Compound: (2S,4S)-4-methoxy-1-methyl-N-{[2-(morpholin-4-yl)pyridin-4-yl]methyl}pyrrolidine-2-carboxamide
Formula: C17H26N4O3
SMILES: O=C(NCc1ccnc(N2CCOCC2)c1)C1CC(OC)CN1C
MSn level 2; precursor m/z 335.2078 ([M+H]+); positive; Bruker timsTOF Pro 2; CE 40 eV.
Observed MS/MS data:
114.0920 (100.0)
82.0657 (93.3)
192.1145 (5.6)
Ion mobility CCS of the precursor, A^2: 187.5
